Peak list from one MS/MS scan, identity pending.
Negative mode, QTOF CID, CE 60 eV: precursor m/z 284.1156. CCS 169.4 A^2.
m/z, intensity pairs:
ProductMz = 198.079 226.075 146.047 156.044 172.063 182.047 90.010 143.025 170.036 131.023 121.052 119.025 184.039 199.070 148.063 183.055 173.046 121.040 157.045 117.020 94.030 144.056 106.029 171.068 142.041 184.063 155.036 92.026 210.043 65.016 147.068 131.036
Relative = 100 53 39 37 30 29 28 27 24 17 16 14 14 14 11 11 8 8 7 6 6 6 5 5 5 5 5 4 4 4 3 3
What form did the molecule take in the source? [M-H]-. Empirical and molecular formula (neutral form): C14H15N5O2. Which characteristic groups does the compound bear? methoxy; aniline nitrogen; benzene ring; pyrazole; pyrimidine. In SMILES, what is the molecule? COc1ccc(Nc2ncnc3c2cnn3C)cc1OC.
